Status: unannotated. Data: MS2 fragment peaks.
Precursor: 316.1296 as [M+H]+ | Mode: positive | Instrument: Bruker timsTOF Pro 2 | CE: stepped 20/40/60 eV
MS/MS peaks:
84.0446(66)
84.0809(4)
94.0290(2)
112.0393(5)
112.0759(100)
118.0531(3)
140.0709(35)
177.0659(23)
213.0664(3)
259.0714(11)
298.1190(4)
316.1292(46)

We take [M+H]+, so the intact neutral weighs 316.1296 - 1.0073 = 315.1223 Da.
Candidates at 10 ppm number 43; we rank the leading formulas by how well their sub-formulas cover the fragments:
C9H17N9O2S -0.9 ppm, 100%
C16H17N3O4 +1.3 ppm, 100%
C11H18ClN7O2 +4.0 ppm, 100%
C10H18N7O3P +4.6 ppm, 100%
C9H14FN9O3 +6.2 ppm, 100%
Candidate C16H17N3O4 preferred (+1.3 ppm, RDBE 10); candidates such as C9H17N9O2S achieve the same coverage only with more heteroatom kinds.
Main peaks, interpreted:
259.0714 C13H11N2O4+, loss of C3H7N
177.0659 C9H9N2O2+, loss of C7H9NO2
140.0709 C7H10NO2+, loss of C9H8N2O2
112.0759 C6H10NO+, loss of C10H8N2O3
84.0446 C4H6NO+, loss of C12H12N2O3
Substructures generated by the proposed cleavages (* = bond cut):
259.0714 *C(=O)CC(*)C(=O)Nc1cccc2c1C(=O)N(C)C2=O
177.0659 *Nc1cccc2c1C(=O)N(C)C2=O
140.0709 *C(=O)C1CC(=O)N(CC)C1
112.0759 *C1CC(=O)N(CC)C1
Verdict: CCN1CC(C(=O)Nc2cccc3c2C(=O)N(C)C3=O)CC1=O (formula C16H17N3O4).
